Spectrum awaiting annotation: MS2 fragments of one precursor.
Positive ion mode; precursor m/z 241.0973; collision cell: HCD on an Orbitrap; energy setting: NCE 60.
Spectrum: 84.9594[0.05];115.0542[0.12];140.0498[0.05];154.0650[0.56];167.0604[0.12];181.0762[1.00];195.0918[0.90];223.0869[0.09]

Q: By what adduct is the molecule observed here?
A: [M+H]+
Q: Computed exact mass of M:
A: 240.0899
Q: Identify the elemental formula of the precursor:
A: C14H13N2O2+
Q: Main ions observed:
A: 195.0918 C13H11N2+, 181.0762 C12H9N2+, 167.0604 C11H7N2+
Q: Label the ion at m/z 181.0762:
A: C12H9N2+
Q: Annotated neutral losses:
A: CH2O2 (formic acid (or H2O + CO)) to 195.0918, C2H4O2 (acetic acid) to 181.0762, C3H6O2 (C3H6O2 (methyl acetate or propionic acid)) to 167.0604
Q: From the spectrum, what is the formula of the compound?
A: C14H12N2O2
Q: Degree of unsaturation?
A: 10
Q: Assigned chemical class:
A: Alkaloids and derivatives / Harmala alkaloids
Q: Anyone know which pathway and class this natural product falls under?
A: Alkaloids > Tryptophan alkaloids > Carboline alkaloids
Q: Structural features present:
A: carboxylic acid; benzene ring; pyridine; indole
Q: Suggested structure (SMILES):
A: OC(=O)CCc1nccc2c1[nH]c1ccccc12
Q: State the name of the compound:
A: 3-(9H-pyrido(3,4-b)indol-1-yl)propanoic acid
Q: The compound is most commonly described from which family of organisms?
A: Simaroubaceae
